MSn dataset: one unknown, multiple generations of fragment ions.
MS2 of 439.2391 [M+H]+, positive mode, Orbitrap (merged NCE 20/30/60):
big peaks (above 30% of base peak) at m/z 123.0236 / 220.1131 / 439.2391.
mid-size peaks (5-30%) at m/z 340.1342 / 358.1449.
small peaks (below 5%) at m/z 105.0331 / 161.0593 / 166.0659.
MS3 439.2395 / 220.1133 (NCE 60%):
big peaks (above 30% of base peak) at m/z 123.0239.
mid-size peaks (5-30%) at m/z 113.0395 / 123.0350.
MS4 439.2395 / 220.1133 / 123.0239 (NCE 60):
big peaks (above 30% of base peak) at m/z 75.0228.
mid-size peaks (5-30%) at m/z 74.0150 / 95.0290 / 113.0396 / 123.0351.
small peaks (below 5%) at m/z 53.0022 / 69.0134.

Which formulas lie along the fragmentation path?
C26H32FN2O3+, minus C13H17NO2 gives C13H15FNO+, minus C6H11N gives C7H4FO+
Question: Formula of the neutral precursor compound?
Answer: C26H31FN2O3
Question: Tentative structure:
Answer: CC1CCN(C(=O)c2ccc(OCC3CCCN(C(=O)c4ccccc4F)C3)cc2)CC1
Question: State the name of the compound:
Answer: 1-(2-FLUOROBENZOYL)-3-{[4-(4-METHYLPIPERIDINE-1-CARBONYL)PHENOXY]METHYL}PIPERIDINE
